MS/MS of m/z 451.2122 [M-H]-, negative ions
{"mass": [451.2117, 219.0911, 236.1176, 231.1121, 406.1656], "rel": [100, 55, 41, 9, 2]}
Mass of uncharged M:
452.2212
Formula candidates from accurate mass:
C13H35ClFN8O4P (+0.7 ppm), C28H28N4O2 (-3.9 ppm), C16H35ClF2N4O6 (-4.1 ppm), C20H30ClFN8O (-4.5 ppm), C21H33F4N2O2P (-4.6 ppm); 78 CHNOPSFCl formulas within 5 ppm
Formula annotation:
C28H28N4O2
Report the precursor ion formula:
C28H27N4O2-
Assign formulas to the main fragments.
236.1176 C15H14N3-, 231.1121 C13H15N2O2-, 219.0911 C15H11N2-
Proposed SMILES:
CC(C)C(C(=O)NC(Cc1ccccc1)c1nc2ccccc2[nH]1)N1Cc2ccccc2C1=O
Instrument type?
Orbitrap ID-X
CE:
NCE 20%
